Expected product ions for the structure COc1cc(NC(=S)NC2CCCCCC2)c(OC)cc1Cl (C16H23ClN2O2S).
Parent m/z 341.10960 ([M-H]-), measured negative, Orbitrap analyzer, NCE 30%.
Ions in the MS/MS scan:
M/Z          Height       annotation
======================================
155.98500    6
171.00832    100          C7H6ClNO2-
186.03180    73           C8H9ClNO2-
